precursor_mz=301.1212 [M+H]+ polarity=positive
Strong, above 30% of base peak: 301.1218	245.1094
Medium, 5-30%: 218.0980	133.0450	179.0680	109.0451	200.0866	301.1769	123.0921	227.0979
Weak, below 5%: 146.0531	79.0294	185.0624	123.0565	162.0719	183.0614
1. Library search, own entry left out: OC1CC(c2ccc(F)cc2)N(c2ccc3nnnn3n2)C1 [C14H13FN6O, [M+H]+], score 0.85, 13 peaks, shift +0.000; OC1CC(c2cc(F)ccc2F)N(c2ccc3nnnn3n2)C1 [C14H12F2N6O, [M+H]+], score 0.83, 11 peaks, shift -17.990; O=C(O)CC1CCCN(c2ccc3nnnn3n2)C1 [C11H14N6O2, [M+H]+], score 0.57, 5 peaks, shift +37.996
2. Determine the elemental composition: C14H13FN6O
3. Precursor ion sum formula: C14H14FN6O+
4. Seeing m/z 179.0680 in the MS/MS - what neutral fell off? C8H7F
5. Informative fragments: 109.0451 = fluorobenzyl
6. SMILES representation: OC1CC(c2cccc(F)c2)N(c2ccc3nnnn3n2)C1
7. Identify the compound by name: 5-(3-fluorophenyl)-1-{[1,2,3,4]tetrazolo[1,5-b]pyridazin-6-yl}pyrrolidin-3-ol
8. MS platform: Bruker timsTOF Pro 2
9. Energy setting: 20/40/60 eV combined
10. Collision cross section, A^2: 170.0
